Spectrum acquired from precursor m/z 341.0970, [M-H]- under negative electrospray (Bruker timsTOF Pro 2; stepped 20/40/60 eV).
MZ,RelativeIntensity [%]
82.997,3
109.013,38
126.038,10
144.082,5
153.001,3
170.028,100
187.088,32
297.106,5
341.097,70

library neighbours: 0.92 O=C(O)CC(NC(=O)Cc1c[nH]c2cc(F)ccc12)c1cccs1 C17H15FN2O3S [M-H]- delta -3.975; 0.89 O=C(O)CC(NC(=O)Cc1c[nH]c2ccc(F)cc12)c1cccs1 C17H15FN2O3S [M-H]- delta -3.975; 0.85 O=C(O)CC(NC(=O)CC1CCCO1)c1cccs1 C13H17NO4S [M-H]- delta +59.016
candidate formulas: C14H21ClF2O5 (-0.8 ppm), C18H18N2O3S (+1.4 ppm), C15H19F5OS (-9.9 ppm); 88 CHNOPSFCl formulas within 10 ppm
formula: C18H18N2O3S
fragments: 187.088 C11H11N2O-; 170.028 C7H8NO2S-; 109.013 C6H5S-
smiles: Cc1cccc2c(CC(=O)NC(CC(=O)O)c3cccs3)c[nH]c12
